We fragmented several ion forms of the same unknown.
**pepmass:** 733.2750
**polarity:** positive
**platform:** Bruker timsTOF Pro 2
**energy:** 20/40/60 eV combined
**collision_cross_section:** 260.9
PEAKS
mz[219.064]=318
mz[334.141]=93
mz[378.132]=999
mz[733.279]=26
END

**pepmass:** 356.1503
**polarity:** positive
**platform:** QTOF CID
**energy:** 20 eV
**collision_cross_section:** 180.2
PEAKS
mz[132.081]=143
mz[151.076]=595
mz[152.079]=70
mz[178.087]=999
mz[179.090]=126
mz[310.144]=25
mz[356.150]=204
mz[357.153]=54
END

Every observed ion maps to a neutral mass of 355.1429 from 733.2750 as [2M+Na]+, 355.1430 from 356.1503 as [M+H]+.
1. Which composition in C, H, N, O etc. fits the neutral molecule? C20H21NO5
2. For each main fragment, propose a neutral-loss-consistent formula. from the [M+H]+ precursor, 178.087 C10H12NO2+; 151.076 C9H11O2+; 132.081 C9H10N+
3. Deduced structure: COc1cccc(OC)c1CC(=O)N1CCc2ccccc2C1C(=O)O
